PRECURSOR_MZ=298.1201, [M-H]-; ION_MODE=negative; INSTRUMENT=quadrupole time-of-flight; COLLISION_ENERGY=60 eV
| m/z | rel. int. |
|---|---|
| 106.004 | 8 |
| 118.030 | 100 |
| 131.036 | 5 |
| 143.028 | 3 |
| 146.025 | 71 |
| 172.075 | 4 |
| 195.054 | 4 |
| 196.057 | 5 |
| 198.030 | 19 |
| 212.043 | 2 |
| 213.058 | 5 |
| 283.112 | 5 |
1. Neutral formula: C16H17N3O3
2. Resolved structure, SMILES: COc1ccc(-c2nc(C#N)c(NCC3CCCO3)o2)cc1
